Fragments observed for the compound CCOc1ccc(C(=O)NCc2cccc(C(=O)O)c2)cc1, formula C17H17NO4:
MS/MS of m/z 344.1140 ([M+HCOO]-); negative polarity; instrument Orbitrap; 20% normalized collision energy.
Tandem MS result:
over 30%: 298.1078 | 5 to 30%: 226.0868 | up to 5%: 210.0918
